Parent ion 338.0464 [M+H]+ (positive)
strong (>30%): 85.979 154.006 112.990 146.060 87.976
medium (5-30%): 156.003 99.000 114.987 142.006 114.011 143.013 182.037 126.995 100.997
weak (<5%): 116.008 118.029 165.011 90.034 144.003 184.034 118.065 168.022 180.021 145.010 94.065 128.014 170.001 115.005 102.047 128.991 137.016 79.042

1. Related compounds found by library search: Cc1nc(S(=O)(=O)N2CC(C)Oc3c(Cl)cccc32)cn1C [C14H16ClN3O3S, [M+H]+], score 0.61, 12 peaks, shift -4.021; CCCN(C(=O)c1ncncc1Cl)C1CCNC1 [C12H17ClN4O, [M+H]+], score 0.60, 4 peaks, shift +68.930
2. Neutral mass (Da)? 337.0385
3. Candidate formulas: C15H13Cl2N3O2 (+1.9 ppm), C7H17Cl2N5O4S (+3.8 ppm), C13H9ClFN5O3 (+3.9 ppm); 105 CHNOPSFCl formulas within 10 ppm
4. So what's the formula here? C15H13Cl2N3O2
5. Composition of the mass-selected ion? C15H14Cl2N3O2+
6. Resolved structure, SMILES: CCC1CN(C(=O)c2ncncc2Cl)c2cccc(Cl)c2O1
7. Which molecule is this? 8-chloro-4-(5-chloropyrimidine-4-carbonyl)-2-ethyl-3,4-dihydro-2H-1,4-benzoxazine
8. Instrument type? Bruker timsTOF Pro 2
9. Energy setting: 60 eV
10. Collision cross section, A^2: 171.0
